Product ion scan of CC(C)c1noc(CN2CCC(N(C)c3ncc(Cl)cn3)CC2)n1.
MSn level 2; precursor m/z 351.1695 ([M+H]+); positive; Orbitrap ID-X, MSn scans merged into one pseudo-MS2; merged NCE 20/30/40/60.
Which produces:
196.064[100] C9H11ClN3+; 239.106[42] C11H16ClN4+; 96.081[40] C6H10N+; 142.017[29] C5H5ClN3+; 68.049[17] C4H6N+; 144.044[11]; 181.040[11]; 208.144[10] C11H18N3O+
